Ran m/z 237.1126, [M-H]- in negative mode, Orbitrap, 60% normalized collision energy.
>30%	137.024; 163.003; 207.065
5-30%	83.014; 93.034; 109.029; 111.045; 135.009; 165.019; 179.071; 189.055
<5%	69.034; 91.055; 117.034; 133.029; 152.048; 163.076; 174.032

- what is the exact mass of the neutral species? 238.1205
- Which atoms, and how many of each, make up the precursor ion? C13H17O4-
- Annotate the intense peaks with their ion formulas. 207.065 C11H11O4-; 189.055 C11H9O3-; 179.071 C10H11O3-; 165.019 C8H5O4-; 137.024 C7H5O3-; 111.045 C6H7O2-; 109.029 C6H5O2-; 93.034 C6H5O-
- Which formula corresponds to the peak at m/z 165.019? C8H5O4-
- Mass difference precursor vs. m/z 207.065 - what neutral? C2H6
- What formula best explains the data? C13H18O4
- What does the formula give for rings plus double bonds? 5
- Chemical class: Organic oxygen compounds > Organooxygen compounds > Carbonyl compounds
- Natural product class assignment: Polyketides > Phloroglucinols > Acyl phloroglucinols
- Which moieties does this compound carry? ketone, phenol, methoxy, benzene ring
- SMILES: CCCC(=O)c1c(OC)cc(O)c(CC)c1O
- Exam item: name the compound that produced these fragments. Deoxyphomalone
- What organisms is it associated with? Leptosphaeria etheridgei
